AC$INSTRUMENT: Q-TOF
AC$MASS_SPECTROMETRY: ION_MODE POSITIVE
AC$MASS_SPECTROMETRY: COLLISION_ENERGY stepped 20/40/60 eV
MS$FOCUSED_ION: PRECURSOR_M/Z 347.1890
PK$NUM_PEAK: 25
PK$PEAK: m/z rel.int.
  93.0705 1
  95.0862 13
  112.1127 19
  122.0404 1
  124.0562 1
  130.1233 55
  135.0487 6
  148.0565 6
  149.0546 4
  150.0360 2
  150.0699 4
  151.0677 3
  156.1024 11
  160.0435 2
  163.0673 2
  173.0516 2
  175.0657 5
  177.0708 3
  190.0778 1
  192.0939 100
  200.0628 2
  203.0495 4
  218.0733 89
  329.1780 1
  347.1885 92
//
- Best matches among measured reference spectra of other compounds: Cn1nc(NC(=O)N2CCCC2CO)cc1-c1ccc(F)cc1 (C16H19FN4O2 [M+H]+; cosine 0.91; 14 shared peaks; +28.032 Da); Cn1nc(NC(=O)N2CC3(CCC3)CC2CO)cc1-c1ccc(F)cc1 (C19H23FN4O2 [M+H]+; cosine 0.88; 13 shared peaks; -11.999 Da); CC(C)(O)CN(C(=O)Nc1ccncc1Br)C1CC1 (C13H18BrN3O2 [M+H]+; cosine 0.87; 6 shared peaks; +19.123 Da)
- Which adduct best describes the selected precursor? [M+H]+
- Give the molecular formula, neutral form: C18H23FN4O2
- Parent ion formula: C18H24FN4O2+
- Molecular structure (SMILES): Cn1nc(NC(=O)N2CC(C)(C)CC2CO)cc1-c1ccc(F)cc1
